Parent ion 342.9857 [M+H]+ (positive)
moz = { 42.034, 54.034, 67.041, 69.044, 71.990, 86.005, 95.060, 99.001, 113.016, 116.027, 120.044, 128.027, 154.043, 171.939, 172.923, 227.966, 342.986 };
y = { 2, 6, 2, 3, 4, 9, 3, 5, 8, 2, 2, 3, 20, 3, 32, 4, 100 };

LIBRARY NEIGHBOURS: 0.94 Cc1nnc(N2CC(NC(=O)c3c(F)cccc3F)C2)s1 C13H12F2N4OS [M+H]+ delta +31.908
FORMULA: C11H11BrN4O2S
FRAGMENTS: 172.923 C5H2BrO2+; 154.043 C6H8N3S+; 113.016 C4H5N2S+
GROUPS: amide; furan; aryl bromide
SMILES: Cc1nnc(N2CC(NC(=O)c3ccc(Br)o3)C2)s1
INSTRUMENT: Orbitrap ID-X
COLLISION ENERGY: merged NCE 15/20/45/60
